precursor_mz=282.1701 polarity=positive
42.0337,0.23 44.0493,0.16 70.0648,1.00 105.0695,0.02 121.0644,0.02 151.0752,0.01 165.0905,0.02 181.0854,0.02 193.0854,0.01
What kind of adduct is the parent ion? [M+H]+. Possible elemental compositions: C15H23NO4 (+0.4 ppm), C8H23N7O2S (-2.0 ppm), C10H24ClN5O2 (+3.5 ppm), C12H24FNO5 (-3.7 ppm), C16H19N5 (-4.3 ppm); 7 CHNOPSFCl formulas within 5 ppm. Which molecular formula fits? C15H23NO4. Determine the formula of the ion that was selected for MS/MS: C15H24NO4+. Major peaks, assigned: 70.0648 C4H8N+, 44.0493 C2H6N+, 42.0337 C2H4N+. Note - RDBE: 5. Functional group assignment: alcohol, methoxy, tertiary amine, benzene ring, piperidine. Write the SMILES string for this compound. COc1cc(OC)c(C2CCN(C)CC2O)c(OC)c1. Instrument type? Orbitrap ID-X. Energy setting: NCE 60%.
